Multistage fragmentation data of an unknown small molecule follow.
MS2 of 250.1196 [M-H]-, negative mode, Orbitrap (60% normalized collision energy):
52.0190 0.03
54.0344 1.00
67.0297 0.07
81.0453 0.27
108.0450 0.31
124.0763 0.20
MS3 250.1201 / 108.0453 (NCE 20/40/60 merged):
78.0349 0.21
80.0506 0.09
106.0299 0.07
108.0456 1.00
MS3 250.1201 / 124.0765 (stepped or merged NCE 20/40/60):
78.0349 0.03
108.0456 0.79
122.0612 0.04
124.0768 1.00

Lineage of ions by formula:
C12H16N3O3-, minus C6H10N2O2 gives C6H6NO-
C12H16N3O3-, minus C5H6N2O2 gives C7H10NO-
Formula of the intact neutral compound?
C12H17N3O3
Output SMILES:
CC1CCN(C(=O)c2c(C(=O)O)cnn2C)CC1
